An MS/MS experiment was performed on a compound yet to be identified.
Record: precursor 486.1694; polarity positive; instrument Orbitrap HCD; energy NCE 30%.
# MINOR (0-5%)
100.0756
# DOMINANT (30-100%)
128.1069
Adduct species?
[M+H]+
Give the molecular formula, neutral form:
C24H25ClFN5O3
Canonical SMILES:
C=CC(=O)Nc1cc2c(Nc3ccc(F)c(Cl)c3)ncnc2cc1OCCCN1CCOCC1
Name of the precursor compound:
Canertinib
